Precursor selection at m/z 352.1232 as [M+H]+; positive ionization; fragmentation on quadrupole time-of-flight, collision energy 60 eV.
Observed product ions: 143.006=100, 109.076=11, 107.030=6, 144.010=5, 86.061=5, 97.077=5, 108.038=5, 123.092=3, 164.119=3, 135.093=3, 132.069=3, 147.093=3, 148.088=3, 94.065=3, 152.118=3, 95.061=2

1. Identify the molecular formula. C17H19ClFN3O2
2. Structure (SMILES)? Cc1nn(C)cc1C1OCCC1NC(=O)Cc1c(F)cccc1Cl
